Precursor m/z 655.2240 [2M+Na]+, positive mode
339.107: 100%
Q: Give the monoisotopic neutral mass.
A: 316.1172
Q: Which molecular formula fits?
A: C15H16N4O4
Q: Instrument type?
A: Bruker timsTOF Pro 2
Q: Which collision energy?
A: 40 eV
Q: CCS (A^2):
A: 241.1
